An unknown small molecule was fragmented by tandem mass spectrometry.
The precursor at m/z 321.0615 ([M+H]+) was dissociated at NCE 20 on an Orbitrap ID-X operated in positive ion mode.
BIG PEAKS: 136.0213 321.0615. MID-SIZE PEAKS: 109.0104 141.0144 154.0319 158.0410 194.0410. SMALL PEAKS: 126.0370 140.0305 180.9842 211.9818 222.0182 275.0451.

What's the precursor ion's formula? C14H11F2N4OS+
Which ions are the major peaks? 158.0410 C7H6F2NO+; 141.0144 C7H3F2O+
Annotate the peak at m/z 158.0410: C7H6F2NO+
Neutral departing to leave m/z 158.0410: C7H5N3S
State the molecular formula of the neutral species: C14H10F2N4OS
IHD? 11
Proposed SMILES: O=C(NCc1cn(-c2ccsc2)nn1)c1c(F)cccc1F
